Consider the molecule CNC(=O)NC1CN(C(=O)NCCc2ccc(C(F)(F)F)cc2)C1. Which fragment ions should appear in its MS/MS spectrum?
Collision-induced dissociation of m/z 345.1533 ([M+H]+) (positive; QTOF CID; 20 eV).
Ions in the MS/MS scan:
Big peaks (30-100%):
130.098 156.077 345.154
Mid-size peaks (5-30%):
113.072 288.133
Small peaks (0-5%):
271.106 285.136 314.112
